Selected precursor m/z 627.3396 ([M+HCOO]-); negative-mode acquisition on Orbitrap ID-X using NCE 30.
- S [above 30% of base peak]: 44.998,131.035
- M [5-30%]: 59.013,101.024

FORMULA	C31H50O10
PRECURSOR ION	C32H51O12-
RDBE	7
GROUPS	alcohol; glycoside
SMILES	C=CC1(C)C=C2CCC3C(C)(C)C(OC4OC(CO)C(O)C4O)CCC3(C)C2CC1OC1OC(C)C(O)C(O)C1O
